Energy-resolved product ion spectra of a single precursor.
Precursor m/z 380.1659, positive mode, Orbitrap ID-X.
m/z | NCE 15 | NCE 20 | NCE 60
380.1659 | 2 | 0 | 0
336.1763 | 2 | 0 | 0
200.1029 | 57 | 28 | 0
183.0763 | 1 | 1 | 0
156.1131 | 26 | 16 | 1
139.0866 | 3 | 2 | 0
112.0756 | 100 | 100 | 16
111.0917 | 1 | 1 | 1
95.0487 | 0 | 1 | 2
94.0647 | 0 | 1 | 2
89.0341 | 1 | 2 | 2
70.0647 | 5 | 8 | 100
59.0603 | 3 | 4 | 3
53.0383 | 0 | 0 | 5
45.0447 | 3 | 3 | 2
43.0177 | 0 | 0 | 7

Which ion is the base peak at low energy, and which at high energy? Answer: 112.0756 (C6H10NO+) and 70.0647 (C4H8N+), respectively.
1. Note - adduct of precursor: [M+H]+
2. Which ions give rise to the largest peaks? 200.1029 C8H14N3O3+, 156.1131 C7H14N3O+, 112.0756 C6H10NO+, 70.0647 C4H8N+
3. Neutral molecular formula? C14H25N3O9
4. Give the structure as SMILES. CC1OC(OC2C(O)C(O)C(O)C(O)C2O)C(N)CC1N=C(N)C(=O)O
5. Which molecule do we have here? Kasuminl
